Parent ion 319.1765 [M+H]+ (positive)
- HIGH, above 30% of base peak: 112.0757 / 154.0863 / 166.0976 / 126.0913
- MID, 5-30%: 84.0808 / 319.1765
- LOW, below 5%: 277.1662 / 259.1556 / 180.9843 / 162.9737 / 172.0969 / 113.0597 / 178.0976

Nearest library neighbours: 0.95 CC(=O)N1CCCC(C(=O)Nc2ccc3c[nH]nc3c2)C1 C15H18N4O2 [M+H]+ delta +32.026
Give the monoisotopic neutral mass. 318.1692
Which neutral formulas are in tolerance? C16H22N4O3 (+0.1 ppm), C16H30O2S2 (+1.6 ppm), C15H26O7 (+4.3 ppm); 14 CHNOPSFCl formulas within 5 ppm
Elemental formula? C16H22N4O3
Which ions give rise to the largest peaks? 166.0976 C8H12N3O+, 154.0863 C8H12NO2+, 126.0913 C7H12NO+, 112.0757 C6H10NO+, 84.0808 C5H10N+
Canonical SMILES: CC(=O)N1CCCC(C(=O)Nc2cc(C(=O)N(C)C)ccn2)C1
Instrument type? Orbitrap ID-X
CE: NCE 30
